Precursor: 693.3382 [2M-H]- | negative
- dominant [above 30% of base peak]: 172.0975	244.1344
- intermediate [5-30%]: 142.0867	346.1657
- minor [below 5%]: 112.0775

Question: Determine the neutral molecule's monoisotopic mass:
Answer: 347.1733
Question: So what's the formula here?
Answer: C19H25NO5
Question: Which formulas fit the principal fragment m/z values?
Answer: 244.1344 C15H18NO2-; 172.0975 C8H14NO3-; 142.0867 C7H12NO2-
Question: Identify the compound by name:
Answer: 3-[2-(3,4-dihydro-1H-2-benzopyran-1-yl)-N-(oxan-4-yl)acetamido]propanoic acid
Question: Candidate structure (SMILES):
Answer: C1(CC(=O)N(CCC(=O)O)C2CCOCC2)OCCc2ccccc21
Question: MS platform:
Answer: Bruker timsTOF Pro 2
Question: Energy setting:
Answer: 60 eV
Question: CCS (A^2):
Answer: 259.8
